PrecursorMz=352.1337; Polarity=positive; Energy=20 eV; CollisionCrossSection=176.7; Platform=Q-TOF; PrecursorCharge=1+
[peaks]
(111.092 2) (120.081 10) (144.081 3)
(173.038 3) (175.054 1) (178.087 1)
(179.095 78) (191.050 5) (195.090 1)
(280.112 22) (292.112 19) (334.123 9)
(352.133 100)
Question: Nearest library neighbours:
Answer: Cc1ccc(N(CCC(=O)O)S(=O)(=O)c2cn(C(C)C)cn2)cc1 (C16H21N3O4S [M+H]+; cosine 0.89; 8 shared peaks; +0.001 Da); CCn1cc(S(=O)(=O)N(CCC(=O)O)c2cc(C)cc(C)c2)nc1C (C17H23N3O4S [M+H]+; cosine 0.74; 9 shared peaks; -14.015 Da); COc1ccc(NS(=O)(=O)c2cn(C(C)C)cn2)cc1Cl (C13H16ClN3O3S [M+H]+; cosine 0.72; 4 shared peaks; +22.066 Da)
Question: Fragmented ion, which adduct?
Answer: [M+H]+
Question: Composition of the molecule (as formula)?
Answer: C16H21N3O4S
Question: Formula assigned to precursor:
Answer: C16H22N3O4S+
Question: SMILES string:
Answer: CCn1cc(S(=O)(=O)N(CCC(=O)O)c2ccccc2C)nc1C
Question: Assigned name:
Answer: 3-[N-(2-methylphenyl)-1-ethyl-2-methyl-1H-imidazole-4-sulfonamido]propanoic acid
